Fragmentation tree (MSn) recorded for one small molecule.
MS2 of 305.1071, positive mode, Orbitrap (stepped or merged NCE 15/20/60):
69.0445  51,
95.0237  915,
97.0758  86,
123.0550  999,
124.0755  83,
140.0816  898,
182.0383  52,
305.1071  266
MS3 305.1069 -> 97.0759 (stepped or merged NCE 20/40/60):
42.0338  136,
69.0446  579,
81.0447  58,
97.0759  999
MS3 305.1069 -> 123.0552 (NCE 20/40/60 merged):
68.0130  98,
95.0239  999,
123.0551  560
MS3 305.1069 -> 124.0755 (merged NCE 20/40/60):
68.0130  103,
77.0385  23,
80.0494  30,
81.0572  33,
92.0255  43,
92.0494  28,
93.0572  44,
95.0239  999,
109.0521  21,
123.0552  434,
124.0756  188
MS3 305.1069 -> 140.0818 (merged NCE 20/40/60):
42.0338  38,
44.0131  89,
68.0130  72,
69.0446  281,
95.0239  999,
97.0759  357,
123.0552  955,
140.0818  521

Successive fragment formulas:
C14H17N4O2S+ -(C9H8N2O2S)-> C5H9N2+
C14H17N4O2S+ -(C8H10N2OS)-> C6H7N2O+
C14H17N4O2S+ -(C7H7N3OS)-> C7H10NO+
C14H17N4O2S+ -(C8H7NOS)-> C6H10N3O+
Adduct	[M+H]+
Formula	C14H16N4O2S
Smiles	CCn1cc(C(=O)NC(=S)Nc2cccc(OC)c2)cn1
Name	1-ethyl-N-[(3-methoxyphenyl)carbamothioyl]-1H-pyrazole-4-carboxamide
